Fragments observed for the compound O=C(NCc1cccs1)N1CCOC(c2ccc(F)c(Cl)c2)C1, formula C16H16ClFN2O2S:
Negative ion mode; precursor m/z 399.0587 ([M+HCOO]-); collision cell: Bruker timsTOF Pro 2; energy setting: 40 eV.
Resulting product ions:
m/z	relative abundance %	Ion
82.9956	6	C4H3S-
84.0453	4	C4H6NO-
137.9997	3
143.0067	3	C7H5ClF-
148.0572	17	C9H7FN-
156.9847	3
156.9896	3
158.0608	18	C10H8NO-
171.0023	79
184.0342	100	C9H8ClFN-
185.0181	8
214.0425	44
Ion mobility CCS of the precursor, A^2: 191.4
